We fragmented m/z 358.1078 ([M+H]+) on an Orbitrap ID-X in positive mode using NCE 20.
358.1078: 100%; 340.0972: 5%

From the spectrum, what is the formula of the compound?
C16H21Cl2N3O2
Which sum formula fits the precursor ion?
C16H22Cl2N3O2+
What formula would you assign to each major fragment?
340.0972 C16H20Cl2N3O+
Give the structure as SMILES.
Cn1c(CCCC(=O)O)nc2cc(N(CCCl)CCCl)ccc21
Compound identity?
Bendamustine
